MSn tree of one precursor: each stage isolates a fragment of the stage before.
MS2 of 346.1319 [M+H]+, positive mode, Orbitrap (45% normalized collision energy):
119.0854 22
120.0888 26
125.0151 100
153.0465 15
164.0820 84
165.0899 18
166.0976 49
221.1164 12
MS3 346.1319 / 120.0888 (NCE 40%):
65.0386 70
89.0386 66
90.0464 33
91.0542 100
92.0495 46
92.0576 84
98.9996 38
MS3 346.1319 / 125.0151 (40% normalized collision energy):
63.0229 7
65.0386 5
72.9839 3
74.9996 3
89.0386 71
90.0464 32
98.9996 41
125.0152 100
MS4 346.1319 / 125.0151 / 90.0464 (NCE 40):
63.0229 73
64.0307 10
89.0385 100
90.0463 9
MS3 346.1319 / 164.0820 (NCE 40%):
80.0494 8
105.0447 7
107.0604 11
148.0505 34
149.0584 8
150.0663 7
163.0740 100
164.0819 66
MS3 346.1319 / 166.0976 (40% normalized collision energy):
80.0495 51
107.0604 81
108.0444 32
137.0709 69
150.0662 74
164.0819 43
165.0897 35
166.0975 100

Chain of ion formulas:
C18H21ClN3O2+, minus C11H15N3O2 gives C7H6Cl+, minus Cl gives C7H6+
C18H21ClN3O2+, minus C10H11ClO gives C8H10N3O+
C18H21ClN3O2+, minus C10H9ClO gives C8H12N3O+
1. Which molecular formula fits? C18H20ClN3O2
2. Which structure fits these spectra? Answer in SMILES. CC(Cc1cccc(Cl)c1)C(=O)N1CCc2nn(C)c(=O)cc2C1
